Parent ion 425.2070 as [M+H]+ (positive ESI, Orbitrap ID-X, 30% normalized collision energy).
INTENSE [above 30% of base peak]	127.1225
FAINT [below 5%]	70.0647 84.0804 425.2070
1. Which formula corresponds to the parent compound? C24H28N2O5
2. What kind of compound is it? Phenylpropanoids and polyketides / Isoflavonoids
3. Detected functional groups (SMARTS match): methoxy; tertiary amine; benzene ring; piperazine
4. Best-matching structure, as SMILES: COc1cc(-c2coc3cc(OCCN4CCN(C)CC4)ccc3c2=O)ccc1OC
